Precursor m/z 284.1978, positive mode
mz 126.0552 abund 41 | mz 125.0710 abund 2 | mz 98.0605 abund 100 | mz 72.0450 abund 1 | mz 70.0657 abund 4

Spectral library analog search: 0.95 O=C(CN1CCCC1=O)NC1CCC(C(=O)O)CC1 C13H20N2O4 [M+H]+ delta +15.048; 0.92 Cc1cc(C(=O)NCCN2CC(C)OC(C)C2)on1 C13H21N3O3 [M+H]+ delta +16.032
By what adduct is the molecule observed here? [M+H]+
Formulas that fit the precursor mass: C14H25N3O3 (+3.3 ppm), C9H26ClN7O (+6.3 ppm), C14H28ClF2N (+9.5 ppm); 9 CHNOPSFCl formulas within 10 ppm
Identify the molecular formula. C14H25N3O3
Product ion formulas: 126.0552 C6H8NO2+; 98.0605 C5H8NO+; 70.0657 C4H8N+
Proposed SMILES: CN1CC(C(=O)NCCN2CCOCC2(C)C)CC1=O
Which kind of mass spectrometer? Bruker timsTOF Pro 2
CE: 60 eV
Collision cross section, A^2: 166.3
